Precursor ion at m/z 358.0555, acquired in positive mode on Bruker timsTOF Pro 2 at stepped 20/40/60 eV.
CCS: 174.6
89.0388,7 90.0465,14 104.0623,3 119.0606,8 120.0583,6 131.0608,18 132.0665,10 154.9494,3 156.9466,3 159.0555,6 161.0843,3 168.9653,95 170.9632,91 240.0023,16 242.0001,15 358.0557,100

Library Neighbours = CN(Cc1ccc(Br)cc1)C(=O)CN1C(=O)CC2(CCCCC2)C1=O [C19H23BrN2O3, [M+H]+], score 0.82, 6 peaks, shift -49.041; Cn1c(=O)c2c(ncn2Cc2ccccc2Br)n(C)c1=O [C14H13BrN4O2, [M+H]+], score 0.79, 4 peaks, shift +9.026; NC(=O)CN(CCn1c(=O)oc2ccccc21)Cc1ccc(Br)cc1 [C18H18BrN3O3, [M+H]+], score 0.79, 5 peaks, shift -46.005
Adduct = [M+H]+
Formula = C17H16BrN3O
Fragments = 240.0023 C10H11BrNO+; 168.9653 C7H6Br+; 159.0555 C9H7N2O+; 154.9494 C6H4Br+; 131.0608 C8H7N2+; 119.0606 C7H7N2+; 90.0465 C7H6+; 89.0388 C7H5+
Groups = amide, benzene ring, imidazole, aryl bromide
Smiles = CN(Cc1ccc(Br)cc1)C(=O)Cn1cnc2ccccc21
Name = 2-(1H-1,3-benzodiazol-1-yl)-N-[(4-bromophenyl)methyl]-N-methylacetamide
